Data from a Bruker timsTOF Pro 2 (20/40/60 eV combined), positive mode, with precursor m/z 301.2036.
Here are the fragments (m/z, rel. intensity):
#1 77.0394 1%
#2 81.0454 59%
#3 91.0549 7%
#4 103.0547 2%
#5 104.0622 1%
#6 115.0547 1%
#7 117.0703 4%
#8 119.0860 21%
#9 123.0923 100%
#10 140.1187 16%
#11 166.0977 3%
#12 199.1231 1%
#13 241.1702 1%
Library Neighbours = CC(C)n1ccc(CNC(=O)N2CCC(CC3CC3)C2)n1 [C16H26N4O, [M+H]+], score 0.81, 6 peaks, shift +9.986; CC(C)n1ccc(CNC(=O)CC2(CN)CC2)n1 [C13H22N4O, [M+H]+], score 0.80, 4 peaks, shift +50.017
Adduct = [M+H]+
Formula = C17H24N4O
Groups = urea, benzene ring, pyrazole
Smiles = N(Cc1ccn(C(C)C)n1)C(=O)NCc1ccccc1CC
